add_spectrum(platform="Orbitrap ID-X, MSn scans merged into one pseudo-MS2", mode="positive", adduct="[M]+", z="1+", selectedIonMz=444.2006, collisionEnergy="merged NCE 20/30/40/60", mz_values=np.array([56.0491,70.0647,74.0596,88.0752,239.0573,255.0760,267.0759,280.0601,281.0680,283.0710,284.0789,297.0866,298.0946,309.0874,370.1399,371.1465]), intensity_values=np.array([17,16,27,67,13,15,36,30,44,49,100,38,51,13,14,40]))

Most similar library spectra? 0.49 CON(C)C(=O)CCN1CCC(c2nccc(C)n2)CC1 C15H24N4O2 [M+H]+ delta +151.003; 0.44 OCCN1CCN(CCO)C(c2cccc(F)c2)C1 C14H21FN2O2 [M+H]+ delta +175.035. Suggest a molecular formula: C22H28N4O6. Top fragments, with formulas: 298.0946 C16H14N2O4+; 297.0866 C16H13N2O4+; 284.0789 C15H12N2O4+; 283.0710 C15H11N2O4+; 280.0601 C16H10NO4+; 267.0759 C15H11N2O3+; 88.0752 C4H10NO+; 74.0596 C3H8NO+. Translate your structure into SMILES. O=C1c2c(O)ccc(O)c2C(=O)c2c(NCCNCCO)ccc(NCCNCCO)c21. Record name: mitoxantrone.
